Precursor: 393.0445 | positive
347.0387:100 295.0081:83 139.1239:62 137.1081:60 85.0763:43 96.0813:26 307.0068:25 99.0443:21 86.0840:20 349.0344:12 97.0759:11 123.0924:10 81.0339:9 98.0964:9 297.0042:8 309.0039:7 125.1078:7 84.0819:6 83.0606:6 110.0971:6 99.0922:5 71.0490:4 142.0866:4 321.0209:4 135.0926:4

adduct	[M+H]+
formula	C15H18Cl2N2O4S
neutral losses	CH2O2 (formic acid (or H2O + CO)) to 347.0387
groups	carboxylic acid; tertiary amine; sulfonamide; benzene ring; piperazine; aryl chloride
name	2-cyclopropyl-2-[4-(3,4-dichlorobenzenesulfonyl)piperazin-1-yl]acetic acid
smiles	Clc1ccc(S(=O)(=O)N2CCN(C(C(=O)O)C3CC3)CC2)cc1Cl
instrument	Bruker timsTOF Pro 2
collision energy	40 eV
ccs	190.2
